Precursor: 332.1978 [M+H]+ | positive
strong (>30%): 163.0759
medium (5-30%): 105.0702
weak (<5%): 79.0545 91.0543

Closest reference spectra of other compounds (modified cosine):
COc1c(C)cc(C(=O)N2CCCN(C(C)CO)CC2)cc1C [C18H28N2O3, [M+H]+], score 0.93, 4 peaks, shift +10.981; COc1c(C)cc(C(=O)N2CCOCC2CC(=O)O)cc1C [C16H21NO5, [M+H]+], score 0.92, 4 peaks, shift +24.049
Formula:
C18H25N3O3
Fragment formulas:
163.0759 C10H11O2+; 105.0702 C8H9+; 79.0545 C6H7+
Which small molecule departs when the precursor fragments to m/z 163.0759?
C8H15N3O
Structural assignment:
COc1c(C)cc(C(=O)N2CCC(N3CCNC3=O)CC2)cc1C
MS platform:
Bruker timsTOF Pro 2
CE:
40 eV
Collision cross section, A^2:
181.4
